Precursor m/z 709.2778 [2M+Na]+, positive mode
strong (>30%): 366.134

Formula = C17H18FN5O2
Instrument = Bruker timsTOF Pro 2
Collision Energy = 20/40/60 eV combined
Ccs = 267.4
